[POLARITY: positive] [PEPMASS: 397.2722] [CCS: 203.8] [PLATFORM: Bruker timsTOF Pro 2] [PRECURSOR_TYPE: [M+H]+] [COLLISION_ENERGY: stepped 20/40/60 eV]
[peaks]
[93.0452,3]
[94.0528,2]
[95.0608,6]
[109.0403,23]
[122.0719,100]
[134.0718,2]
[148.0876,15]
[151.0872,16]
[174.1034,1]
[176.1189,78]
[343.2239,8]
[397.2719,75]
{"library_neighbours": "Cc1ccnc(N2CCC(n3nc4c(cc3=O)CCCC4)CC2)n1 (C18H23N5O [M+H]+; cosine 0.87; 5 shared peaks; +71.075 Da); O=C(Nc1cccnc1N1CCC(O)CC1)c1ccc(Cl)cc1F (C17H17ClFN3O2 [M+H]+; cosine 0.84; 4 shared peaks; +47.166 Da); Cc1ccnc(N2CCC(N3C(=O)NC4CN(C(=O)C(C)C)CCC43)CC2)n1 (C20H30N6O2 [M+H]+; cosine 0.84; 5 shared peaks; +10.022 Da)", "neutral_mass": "396.2638", "candidate_formulas": "C22H32N6O (+2.9 ppm), C14H36N8O3S (+4.6 ppm), C27H34F2 (+5.2 ppm); 38 CHNOPSFCl formulas within 10 ppm", "formula": "C22H32N6O", "groups": "amide; piperidine; pyrazole", "smiles": "Cc1ccc(N2CCC(N(CC3CC3)C(=O)c3cc(C)n(C(C)C)n3)CC2)nn1"}
